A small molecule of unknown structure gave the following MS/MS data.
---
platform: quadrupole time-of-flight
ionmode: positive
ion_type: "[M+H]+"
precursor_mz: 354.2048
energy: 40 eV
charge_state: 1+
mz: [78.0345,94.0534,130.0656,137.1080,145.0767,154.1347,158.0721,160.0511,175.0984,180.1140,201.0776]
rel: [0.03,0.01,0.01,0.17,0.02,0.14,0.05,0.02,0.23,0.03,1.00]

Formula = C18H23N7O
Groups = urea; pyridine; pyrazole
Smiles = c1cccnc1-n1nc(C)cc1NC(=O)NCCc1c(C)nn(C)c1C
